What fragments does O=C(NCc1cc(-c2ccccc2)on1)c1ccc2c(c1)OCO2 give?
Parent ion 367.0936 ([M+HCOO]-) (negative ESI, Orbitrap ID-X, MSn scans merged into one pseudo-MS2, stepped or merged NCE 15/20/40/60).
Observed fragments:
mz|abundance|Ion
41.0031|0.06|C2HO-
44.9977|1.00|CHO2-
50.0034|0.03|C3N-
65.9984|0.44|C3NO-
102.0348|0.24|C7H4N-
105.0347|0.02|C7H5O-
133.0295|0.06|C8H5O2-
144.0454|0.93|C9H6NO-
163.0402|0.06|C9H7O3-
164.0352|0.03|C8H6NO3-
218.0458|0.16|
321.0878|0.23|C18H13N2O4-
